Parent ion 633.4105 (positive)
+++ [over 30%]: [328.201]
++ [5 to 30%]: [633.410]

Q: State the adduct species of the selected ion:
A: [2M+Na]+
Q: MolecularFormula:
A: C17H27N3O2
Q: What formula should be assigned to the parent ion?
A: C34H54N6NaO4+
Q: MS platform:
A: Bruker timsTOF Pro 2
Q: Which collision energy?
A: 20/40/60 eV combined
Q: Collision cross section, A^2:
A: 279.6
